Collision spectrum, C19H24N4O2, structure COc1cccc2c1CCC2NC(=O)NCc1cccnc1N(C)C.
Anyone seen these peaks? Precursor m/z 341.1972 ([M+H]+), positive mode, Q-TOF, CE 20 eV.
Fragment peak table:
- +++ 30-100%: 123.0922; 135.0924; 178.0979
- ++ 5-30%: 147.0812; 195.1246; 341.1980
CCS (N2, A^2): 186.6
